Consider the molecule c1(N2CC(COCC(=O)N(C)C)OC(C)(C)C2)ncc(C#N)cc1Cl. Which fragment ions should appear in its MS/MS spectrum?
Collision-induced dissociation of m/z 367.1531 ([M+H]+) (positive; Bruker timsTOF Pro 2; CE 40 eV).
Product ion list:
strong (>30%): 192.033 86.061 166.017
medium (5-30%): 220.064 156.056 264.090 104.071 178.018
CCS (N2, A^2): 184.6
